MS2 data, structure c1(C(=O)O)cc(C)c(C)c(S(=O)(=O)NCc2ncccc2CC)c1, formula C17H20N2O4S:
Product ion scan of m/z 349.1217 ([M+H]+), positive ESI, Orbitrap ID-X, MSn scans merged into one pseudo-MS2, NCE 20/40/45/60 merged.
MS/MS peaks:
| m/z | rel. int. |
|---|---|
| 197.027 | 206 |
| 149.060 | 200 |
| 135.092 | 272 |
| 121.065 | 145 |
| 120.081 | 999 |
| 118.065 | 720 |
| 117.057 | 220 |
| 110.060 | 223 |
| 104.062 | 207 |
| 91.054 | 533 |
| 65.039 | 226 |
| 51.023 | 144 |
